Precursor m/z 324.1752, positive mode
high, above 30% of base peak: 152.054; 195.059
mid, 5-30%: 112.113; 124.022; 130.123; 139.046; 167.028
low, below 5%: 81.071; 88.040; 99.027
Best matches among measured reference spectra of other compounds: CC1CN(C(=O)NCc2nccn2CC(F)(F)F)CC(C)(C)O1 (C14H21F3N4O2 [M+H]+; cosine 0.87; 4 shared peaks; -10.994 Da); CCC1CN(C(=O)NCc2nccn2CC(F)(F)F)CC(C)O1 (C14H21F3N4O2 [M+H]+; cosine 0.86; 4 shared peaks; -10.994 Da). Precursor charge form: [M+H]+. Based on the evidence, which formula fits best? C16H25N3O2S. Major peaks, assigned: 195.059 C9H11N2OS+; 167.028 C7H7N2OS+; 152.054 C8H10NS+; 139.046 C7H9NS+; 130.123 C7H16NO+; 124.022 C6H6NS+; 112.113 C7H14N+; 81.071 C6H9+. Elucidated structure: CN(CC1CCCC1O)C(=O)NCCc1nc(C2CC2)cs1. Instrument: Bruker timsTOF Pro 2. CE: 40 eV. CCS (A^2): 176.5.
